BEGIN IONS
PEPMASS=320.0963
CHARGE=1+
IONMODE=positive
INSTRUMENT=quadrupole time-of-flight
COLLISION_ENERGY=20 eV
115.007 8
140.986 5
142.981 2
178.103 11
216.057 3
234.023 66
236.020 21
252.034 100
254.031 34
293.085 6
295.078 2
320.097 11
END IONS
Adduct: [M+H]+
Formula: C16H15ClFN3O
Rdbe: 10
Groups: amide, benzene ring, pyrimidine, aryl fluoride, aryl chloride
Smiles: N(C(=O)c1ncncc1Cl)(c1ccc(F)cc1)C1CCCC1
Name: 5-chloro-N-cyclopentyl-N-(4-fluorophenyl)pyrimidine-4-carboxamide
